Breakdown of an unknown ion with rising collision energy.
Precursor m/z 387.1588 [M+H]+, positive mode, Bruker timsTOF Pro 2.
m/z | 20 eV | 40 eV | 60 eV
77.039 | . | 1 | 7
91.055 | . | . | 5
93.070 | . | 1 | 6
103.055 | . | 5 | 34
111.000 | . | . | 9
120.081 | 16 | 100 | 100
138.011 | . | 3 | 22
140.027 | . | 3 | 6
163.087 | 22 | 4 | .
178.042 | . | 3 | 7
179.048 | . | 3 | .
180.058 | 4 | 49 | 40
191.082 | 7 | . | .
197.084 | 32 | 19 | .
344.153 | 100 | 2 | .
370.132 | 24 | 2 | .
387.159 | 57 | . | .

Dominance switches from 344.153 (C19H23ClN3O+) to 120.081 (C8H10N+) across the collision energy range.
formula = C20H23ClN4O2
smiles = NC(=O)NC(Cc1ccccc1)C(=O)NC1CCN(c2ccc(Cl)cc2)C1
name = 2-(carbamoylamino)-N-[1-(4-chlorophenyl)pyrrolidin-3-yl]-3-phenylpropanamide
